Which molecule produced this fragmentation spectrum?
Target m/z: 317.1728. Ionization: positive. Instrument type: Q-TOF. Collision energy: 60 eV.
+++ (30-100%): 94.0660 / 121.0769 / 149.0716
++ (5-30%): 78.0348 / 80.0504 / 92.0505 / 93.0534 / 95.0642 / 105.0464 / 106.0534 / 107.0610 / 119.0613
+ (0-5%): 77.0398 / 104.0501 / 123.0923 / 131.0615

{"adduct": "[M+H]+", "precursor_ion": "C15H21N6O2+", "formula": "C15H20N6O2", "groups": "amide; aniline nitrogen; pyridine", "smiles": "CN(C)c1ccncc1C(=O)NCC1CCC(c2ncn[nH]2)O1", "name": "4-(dimethylamino)-N-{[(2R,5S)-5-(1H-1,2,4-triazol-5-yl)oxolan-2-yl]methyl}pyridine-3-carboxamide"}
